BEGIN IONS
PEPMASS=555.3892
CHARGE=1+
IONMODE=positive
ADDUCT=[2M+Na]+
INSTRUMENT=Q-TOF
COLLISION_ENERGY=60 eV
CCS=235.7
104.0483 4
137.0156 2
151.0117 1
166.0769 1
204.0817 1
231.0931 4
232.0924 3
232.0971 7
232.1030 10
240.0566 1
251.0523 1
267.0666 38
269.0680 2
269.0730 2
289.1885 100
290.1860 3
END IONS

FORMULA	C15H26N2O2
PRECURSOR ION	C30H52N4NaO4+
SMILES	CC(C)C1OCCC1CNC(=O)NC1CC=CCC1
